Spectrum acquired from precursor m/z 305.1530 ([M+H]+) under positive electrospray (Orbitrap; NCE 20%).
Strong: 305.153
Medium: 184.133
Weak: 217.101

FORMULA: C13H24N2O4S
FRAGMENTS: 184.133 C10H18NO2+
SMILES: O=S(=O)(NC1CCCN(CC2COCCO2)C1)C1CC1
NAME: N-{1-[(1,4-dioxan-2-yl)methyl]piperidin-3-yl}cyclopropanesulfonamide
